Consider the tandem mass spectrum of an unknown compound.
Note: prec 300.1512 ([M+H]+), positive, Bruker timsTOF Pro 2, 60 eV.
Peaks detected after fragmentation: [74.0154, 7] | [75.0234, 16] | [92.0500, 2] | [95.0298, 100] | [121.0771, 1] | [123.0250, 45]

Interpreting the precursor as [M+H]+ gives M = 300.1512 - 1.0073, i.e. 299.1439 Da.
formula_candidates=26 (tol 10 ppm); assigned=C17H18FN3O; error=+1.8 ppm; rdbe=10
Main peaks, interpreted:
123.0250 C7H4FO+, loss of C10H15N3
95.0298 C6H4F+, loss of C11H15N3O
75.0234 C6H3+, loss of C11H16FN3O
Fragments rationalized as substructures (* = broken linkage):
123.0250 *C(=O)c1ccc(F)cc1
95.0298 *c1ccc(F)cc1
75.0234 *c1ccc(*)cc1
Note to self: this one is Cc1cccc(N2CCN(C(=O)c3ccc(F)cc3)CC2)n1, C17H18FN3O.
